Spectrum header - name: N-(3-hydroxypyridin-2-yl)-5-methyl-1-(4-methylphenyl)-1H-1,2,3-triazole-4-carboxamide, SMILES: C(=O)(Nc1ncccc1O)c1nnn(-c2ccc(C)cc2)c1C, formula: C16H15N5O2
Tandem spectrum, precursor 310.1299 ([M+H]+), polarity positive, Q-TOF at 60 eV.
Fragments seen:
mz  RA  label
91.0553  1000  C7H7+
144.0815  426
143.0738  330
132.0816  287
94.0297  287  C5H4NO+
121.0406  258  C6H5N2O+
115.0553  178
106.0661  149
107.0737  119
147.0567  101
130.0659  89
118.0659  80
142.0661  76
137.0356  70  C6H5N2O2+
CCS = 177.3
